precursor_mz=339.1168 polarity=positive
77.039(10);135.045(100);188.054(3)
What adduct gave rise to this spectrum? [M+H]+
Molecular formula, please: C19H18N2O2S
Peak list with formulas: 188.054 C11H10NS+, 135.045 C8H7O2+, 77.039 C6H5+
Functional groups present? amide, methoxy, benzene ring, pyrrolidine, thiazole
Annotated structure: n1c(C2CCCN2C(=O)c2ccccc2OC)sc2ccccc12
MS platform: Bruker timsTOF Pro 2
Which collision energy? 40 eV
Collision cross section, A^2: 175.4
